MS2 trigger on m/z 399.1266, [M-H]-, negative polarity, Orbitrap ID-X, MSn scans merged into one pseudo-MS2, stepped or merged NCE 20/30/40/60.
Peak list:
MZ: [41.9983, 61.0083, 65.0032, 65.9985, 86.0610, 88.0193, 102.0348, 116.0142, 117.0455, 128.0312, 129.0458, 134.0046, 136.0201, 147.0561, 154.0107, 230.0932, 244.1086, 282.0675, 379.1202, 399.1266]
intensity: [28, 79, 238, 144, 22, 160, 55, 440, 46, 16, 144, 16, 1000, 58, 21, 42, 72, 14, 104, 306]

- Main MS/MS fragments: 136.0201 C7H3FNO-, 116.0142 C7H2NO-, 88.0193 C6H2N-, 65.9985 C3NO-, 65.0032 C4HO-
- Loss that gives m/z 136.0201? C13H14FN3O2
- Top-ranked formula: C20H18F2N4O3
- Identify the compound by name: N-(2,4-DIFLUOROPHENYL)-2-[3-(MORPHOLINE-4-CARBONYL)-1H-INDAZOL-1-YL]ACETAMIDE
- Translate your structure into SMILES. O=C(Cn1nc(C(=O)N2CCOCC2)c2ccccc21)Nc1ccc(F)cc1F
